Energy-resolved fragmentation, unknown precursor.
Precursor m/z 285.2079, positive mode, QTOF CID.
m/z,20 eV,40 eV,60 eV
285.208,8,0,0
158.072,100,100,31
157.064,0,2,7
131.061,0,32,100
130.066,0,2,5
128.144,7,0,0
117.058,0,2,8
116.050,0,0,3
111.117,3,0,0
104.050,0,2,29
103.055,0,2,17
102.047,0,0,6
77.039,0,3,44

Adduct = [M+H]+
Fragments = 158.072 C9H8N3+; 104.050 C7H6N+; 103.055 C8H7+; 77.039 C6H5+
Formula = C17H24N4
Smiles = c1ccc(C(NC2CCCCCCC2)c2nnc[nH]2)cc1
